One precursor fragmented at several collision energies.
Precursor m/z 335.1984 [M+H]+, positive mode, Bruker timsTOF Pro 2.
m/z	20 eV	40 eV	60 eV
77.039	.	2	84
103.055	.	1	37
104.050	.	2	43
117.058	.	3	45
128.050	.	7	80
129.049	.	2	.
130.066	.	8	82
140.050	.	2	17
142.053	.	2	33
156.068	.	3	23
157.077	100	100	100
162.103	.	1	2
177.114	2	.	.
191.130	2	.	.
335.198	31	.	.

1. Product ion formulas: 157.077 C10H9N2+, 156.068 C10H8N2+, 142.053 C9H6N2+, 140.050 C10H6N+, 128.050 C9H6N+, 77.039 C6H5+
2. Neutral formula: C19H22N6
3. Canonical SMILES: c1ccc(-n2cc(CNC3CCCN(c4cccnn4)C3)cn2)cc1
4. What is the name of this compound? N-[(1-phenyl-1H-pyrazol-4-yl)methyl]-1-(pyridazin-3-yl)piperidin-3-amine
